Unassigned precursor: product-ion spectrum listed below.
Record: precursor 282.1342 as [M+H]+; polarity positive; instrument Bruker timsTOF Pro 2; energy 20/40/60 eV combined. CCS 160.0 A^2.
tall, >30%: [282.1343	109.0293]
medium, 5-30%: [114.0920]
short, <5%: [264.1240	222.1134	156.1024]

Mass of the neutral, [M+H]+ basis: 282.1342 - 1.0073 = 281.1269 Da
Mass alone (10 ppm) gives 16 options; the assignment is C14H19NO5, error +2.1 ppm, RDBE 6.
Fragment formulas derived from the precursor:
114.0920 C6H12NO+, loss of C8H8O4
109.0293 C6H5O2+, loss of C8H15NO3
Fragment-to-structure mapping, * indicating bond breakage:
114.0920 *CN(*)CC1CCCO1
109.0293 *C(=O)c1ccoc1C
This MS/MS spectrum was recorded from Cc1occc1C(=O)N(CCC(=O)O)CC1CCCO1, which has the formula C14H19NO5.
